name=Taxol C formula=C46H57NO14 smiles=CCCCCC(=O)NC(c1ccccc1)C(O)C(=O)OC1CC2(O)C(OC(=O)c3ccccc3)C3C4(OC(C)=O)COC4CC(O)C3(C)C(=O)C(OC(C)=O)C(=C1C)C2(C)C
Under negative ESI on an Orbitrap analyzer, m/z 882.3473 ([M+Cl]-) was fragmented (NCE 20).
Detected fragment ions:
m/z  height
330.0702  0.49
329.0657  1.00
278.1393  0.53
121.0287  0.90
